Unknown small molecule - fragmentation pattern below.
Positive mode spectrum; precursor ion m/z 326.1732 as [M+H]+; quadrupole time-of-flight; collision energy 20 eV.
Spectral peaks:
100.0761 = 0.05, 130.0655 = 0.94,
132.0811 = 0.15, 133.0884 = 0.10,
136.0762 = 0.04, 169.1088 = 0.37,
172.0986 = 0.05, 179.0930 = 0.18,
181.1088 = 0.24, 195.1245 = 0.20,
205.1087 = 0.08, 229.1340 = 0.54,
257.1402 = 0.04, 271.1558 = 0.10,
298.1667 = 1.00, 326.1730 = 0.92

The [M+H]+ assignment implies a neutral mass of 326.1732 - 1.0073 = 325.1659 Da.
Formula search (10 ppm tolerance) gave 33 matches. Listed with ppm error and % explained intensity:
C13H20FN7O2 -1.0 ppm, 100%
C16H19N7O +2.5 ppm, 100%
C14H24N5O2P -2.6 ppm, 99%
C15H24ClN5O -3.1 ppm, 83%
Result: C16H19N7O (+2.5 ppm, RDBE 11). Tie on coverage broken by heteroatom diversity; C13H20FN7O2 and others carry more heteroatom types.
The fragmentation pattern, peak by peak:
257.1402 C14H17N4O+, loss of C2H3N3
181.1088 C8H13N4O+, loss of C8H7N3
179.0930 C8H11N4O+, loss of C8H9N3
169.1088 C7H13N4O+, loss of C9H7N3
100.0761 C5H10NO+, loss of C11H10N6; methylene-morpholinium
Cleavage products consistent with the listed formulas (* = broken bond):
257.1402 *CC1CN(Cc2cn(-c3ccccc3)nn2)CCO1
181.1088 *CN1CCOC(Cn2cncn2)C1
179.0930 *CN1CCOC(Cn2cncn2)C1
169.1088 *N1CCOC(Cn2cncn2)C1
Compound: c1(-n2cc(CN3CCOC(Cn4cncn4)C3)nn2)ccccc1; Formula: C16H19N7O
